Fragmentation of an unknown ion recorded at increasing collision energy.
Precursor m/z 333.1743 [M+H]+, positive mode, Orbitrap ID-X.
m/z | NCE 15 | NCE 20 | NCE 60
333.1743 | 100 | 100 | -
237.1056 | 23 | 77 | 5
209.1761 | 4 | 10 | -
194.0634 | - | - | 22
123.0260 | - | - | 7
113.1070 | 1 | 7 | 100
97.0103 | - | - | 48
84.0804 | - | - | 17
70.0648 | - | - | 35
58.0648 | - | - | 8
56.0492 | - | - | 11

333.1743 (C17H25N4OS+) rules the low-energy spectrum, and 113.1070 (C6H13N2+) rules the high-energy one.
1. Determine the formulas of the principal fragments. 237.1056 C12H17N2OS+; 209.1761 C11H21N4+; 194.0634 C10H12NOS+; 113.1070 C6H13N2+; 97.0103 C5H5S+; 84.0804 C5H10N+; 70.0648 C4H8N+; 56.0492 C3H6N+
2. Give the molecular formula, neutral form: C17H24N4OS
3. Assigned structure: Cc1cc(C)n(CCN2CCN(C(=O)Cc3cccs3)CC2)n1
